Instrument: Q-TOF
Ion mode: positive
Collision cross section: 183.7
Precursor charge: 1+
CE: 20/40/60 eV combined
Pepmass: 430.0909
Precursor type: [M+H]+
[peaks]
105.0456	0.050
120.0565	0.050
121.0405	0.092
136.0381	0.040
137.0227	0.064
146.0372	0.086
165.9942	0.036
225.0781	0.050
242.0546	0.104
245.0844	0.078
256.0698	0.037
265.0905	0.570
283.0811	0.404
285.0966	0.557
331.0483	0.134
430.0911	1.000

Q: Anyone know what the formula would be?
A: C15H14F3N7O3S
Q: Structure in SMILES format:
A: Cn1nncc1S(=O)(=O)N1CCC(c2nc(-c3cccnc3)no2)(C(F)(F)F)C1
